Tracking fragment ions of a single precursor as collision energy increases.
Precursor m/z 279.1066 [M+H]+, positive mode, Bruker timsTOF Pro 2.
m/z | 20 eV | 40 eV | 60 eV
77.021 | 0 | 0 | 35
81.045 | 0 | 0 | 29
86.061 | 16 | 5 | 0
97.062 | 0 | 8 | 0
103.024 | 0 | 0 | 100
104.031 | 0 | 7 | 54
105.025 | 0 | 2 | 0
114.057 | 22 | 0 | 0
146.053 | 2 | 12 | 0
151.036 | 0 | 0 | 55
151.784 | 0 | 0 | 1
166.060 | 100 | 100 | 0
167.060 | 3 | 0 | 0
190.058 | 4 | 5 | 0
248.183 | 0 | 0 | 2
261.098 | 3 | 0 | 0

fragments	146.053 C5H6F2N3+, 114.057 C5H8NO2+, 86.061 C4H8NO+, 81.045 C4H5N2+
formula	C10H13F3N4O2
smiles	CC(=O)NC(C)C(=O)Nc1cc(C(F)(F)F)n(C)n1
name	2-acetamido-N-[1-methyl-5-(trifluoromethyl)-1H-pyrazol-3-yl]propanamide
